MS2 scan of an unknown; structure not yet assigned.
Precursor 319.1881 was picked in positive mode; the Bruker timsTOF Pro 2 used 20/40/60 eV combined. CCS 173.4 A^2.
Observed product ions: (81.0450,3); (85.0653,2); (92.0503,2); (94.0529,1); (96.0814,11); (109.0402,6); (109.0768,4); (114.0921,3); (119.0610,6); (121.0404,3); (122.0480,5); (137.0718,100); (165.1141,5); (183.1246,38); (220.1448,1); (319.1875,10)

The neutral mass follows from [M+H]+ as 319.1881 - 1.0073 = 318.1808 Da.
Of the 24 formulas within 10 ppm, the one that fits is C15H22N6O2 (+1.3 ppm, RDBE 8).
Diagnostic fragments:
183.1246 C8H15N4O+, loss of C7H8N2O
165.1141 C8H13N4+, loss of C7H10N2O2
137.0718 C7H9N2O+, loss of C8H14N4O
119.0610 C7H7N2+, loss of C8H16N4O2
109.0768 C6H9N2+, loss of C9H14N4O2
109.0402 C5H5N2O+, loss of C10H18N4O
96.0814 C6H10N+, loss of C9H13N5O2
Formula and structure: C15H22N6O2; CC(C)c1[nH]ncc1C(=O)N1CCCC(O)(Cn2ccnn2)C1
